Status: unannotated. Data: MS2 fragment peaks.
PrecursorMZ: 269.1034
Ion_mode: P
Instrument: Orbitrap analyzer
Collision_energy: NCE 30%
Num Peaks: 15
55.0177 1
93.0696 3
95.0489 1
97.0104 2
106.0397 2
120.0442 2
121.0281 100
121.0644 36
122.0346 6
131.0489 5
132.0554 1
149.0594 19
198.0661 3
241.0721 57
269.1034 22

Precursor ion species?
[M+H]+
Based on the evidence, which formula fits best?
C14H12N4O2
SMILES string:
c1cccc(OCC)c1-c1nc(-c2ccncn2)no1
